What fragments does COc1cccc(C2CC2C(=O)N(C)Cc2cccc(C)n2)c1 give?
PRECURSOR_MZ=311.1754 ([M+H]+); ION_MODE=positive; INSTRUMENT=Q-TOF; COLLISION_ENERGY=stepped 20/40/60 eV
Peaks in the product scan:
big peaks (>30%): 137.108 [C8H13N2+] / 160.053 [C10H8O2+] / 175.076 [C11H11O2+] / 311.176 [C19H23N2O2+]. mid-size peaks (5-30%): 91.055 [C7H7+] / 94.066 [C6H8N+] / 106.066 [C7H8N+] / 115.055 [C9H7+] / 127.055 [C10H7+] / 131.050 [C9H7O+] / 132.058 [C9H8O+] / 142.042 [C10H6O+] / 143.050 [C10H7O+] / 144.058 [C10H8O+] / 147.081 [C10H11O+] / 157.066 [C11H9O+].
CCS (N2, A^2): 180.6
